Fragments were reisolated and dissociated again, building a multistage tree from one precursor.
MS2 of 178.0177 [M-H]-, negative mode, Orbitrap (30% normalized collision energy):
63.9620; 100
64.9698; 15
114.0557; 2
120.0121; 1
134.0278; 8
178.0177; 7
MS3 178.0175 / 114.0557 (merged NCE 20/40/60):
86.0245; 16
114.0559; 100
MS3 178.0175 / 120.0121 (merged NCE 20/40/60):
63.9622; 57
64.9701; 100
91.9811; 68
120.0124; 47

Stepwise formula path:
C5H8NO4S-, minus O2S gives C5H8NO2-
C5H8NO4S-, minus C2H2O2 gives C3H6NO2S-
Question: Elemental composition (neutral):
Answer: C5H9NO4S
Question: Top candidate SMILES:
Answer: O=S1(=O)CCCN1CC(=O)O
